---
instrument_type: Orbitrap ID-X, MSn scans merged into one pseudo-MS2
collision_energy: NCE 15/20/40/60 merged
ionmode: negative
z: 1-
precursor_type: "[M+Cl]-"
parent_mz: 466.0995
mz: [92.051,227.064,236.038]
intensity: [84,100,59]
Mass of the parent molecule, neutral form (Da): 431.1304. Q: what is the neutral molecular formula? C24H21N3O3S. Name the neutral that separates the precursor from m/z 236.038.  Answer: C13H11ClN2. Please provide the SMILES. COc1ccccc1NC(=O)CC1SC(=Nc2ccccc2)N(c2ccccc2)C1=O.
